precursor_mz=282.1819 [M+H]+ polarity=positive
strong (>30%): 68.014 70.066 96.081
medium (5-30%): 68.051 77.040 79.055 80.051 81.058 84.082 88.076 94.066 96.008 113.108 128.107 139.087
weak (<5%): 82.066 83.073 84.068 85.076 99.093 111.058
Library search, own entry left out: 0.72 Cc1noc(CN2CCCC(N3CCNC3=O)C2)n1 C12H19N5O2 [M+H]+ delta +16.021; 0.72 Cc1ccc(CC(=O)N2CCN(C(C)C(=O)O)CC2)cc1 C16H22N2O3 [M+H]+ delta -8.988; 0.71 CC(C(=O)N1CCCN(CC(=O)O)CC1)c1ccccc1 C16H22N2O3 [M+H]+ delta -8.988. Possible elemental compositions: C11H24FN3O4 (-1.6 ppm), C14H23N3O3 (+2.4 ppm), C13H28ClNO3 (-4.1 ppm), C14H26ClF2N (+8.7 ppm); 11 CHNOPSFCl formulas within 10 ppm. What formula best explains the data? C14H23N3O3. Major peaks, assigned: 128.107 C7H14NO+; 113.108 C6H13N2+; 96.081 C6H10N+; 94.066 C6H8N+; 80.051 C5H6N+; 70.066 C4H8N+; 68.051 C4H6N+; 68.014 C3H2NO+. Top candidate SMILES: COCCN1CCC(NC(=O)c2conc2C(C)C)C1. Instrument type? Bruker timsTOF Pro 2. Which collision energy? 60 eV. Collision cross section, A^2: 168.6.
